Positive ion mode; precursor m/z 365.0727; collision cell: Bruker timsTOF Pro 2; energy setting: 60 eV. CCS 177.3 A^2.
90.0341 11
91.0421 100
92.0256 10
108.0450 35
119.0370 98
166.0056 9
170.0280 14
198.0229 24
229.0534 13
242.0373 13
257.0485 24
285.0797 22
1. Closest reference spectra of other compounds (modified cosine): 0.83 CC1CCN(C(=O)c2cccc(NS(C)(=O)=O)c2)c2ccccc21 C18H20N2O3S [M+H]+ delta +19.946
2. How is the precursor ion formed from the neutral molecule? [M+H]+
3. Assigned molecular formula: C17H17ClN2O3S
4. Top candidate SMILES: CS(=O)(=O)Nc1cccc(C(=O)N2CCCc3cc(Cl)ccc32)c1
